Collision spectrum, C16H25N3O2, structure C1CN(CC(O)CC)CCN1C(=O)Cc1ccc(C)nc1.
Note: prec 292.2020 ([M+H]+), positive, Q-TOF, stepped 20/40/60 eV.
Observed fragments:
DOMINANT (above 30% of base peak): 292.2024, 134.0610, 171.1139, 106.0658, 159.1499
INTERMEDIATE (5-30%): 107.0731, 112.0766, 141.1401, 153.1034, 108.0807, 77.0395, 136.0763, 96.0819, 235.1450, 124.0756, 79.0546
Ion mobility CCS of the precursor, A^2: 169.8
